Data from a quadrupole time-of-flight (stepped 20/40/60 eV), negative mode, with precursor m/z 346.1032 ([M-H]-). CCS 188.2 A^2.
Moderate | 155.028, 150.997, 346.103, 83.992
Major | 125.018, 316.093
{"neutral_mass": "347.1104", "precursor_ion": "C17H17FN3O2S-", "fragments": "316.093 C16H15FN3OS-, 155.028 C6H7N2OS-, 150.997 C6H3N2OS-, 125.018 C5H5N2S-, 83.992 C3H2NS-", "neutral_losses": "CH2O (formaldehyde) to 316.093", "formula": "C17H18FN3O2S", "rdbe": "10", "groups": "urea; benzene ring; thiazole; aryl fluoride", "smiles": "O=C(NCC1(c2cccc(F)c2)CC1)Nc1nc2c(s1)COCC2"}
